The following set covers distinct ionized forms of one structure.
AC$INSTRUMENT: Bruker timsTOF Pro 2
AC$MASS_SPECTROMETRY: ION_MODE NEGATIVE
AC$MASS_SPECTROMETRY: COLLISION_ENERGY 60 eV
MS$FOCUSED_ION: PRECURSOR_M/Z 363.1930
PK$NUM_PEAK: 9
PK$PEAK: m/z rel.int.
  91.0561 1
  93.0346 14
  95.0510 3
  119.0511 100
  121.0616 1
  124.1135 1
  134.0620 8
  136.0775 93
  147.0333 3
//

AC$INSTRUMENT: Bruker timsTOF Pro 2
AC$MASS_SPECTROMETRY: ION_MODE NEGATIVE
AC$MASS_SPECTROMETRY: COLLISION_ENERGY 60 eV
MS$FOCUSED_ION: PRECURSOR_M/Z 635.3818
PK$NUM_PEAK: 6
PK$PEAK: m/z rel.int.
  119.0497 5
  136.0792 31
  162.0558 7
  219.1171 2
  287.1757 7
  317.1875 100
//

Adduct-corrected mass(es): 318.1948 from 363.1930 as [M+HCOO]-, 318.1945 from 635.3818 as [2M-H]-.
Which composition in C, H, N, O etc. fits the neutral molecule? C18H26N2O3
Interpreted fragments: from the [2M-H]- precursor, 317.1875 C18H25N2O3-; 287.1757 C17H23N2O2-; 162.0558 C9H8NO2-; 119.0497 C8H7O-
Structure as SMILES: CC(NC(=O)NC1CCOC12CCCCC2)c1cccc(O)c1
